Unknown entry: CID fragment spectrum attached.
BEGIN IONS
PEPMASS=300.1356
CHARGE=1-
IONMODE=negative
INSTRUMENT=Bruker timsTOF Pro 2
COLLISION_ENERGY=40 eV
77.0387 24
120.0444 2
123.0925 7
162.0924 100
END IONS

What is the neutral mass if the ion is [M-H]-? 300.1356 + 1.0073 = 301.1429 Da.
31 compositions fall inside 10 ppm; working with C16H19N3O3 (+0.8 ppm; RDBE 9).
How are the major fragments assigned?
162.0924 C10H12NO-, loss of C6H6N2O2
123.0925 C7H11N2-, loss of C9H7NO3
77.0387 C6H5-, loss of C10H13N3O3
Putative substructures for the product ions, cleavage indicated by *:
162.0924 *c1cccc(C(=O)N(*)C(C)C)c1
77.0387 *c1cccc(*)c1
Correct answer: CC(C)N(Cc1cnn(C)c1)C(=O)c1cccc(C(=O)O)c1 with formula C16H19N3O3
Remember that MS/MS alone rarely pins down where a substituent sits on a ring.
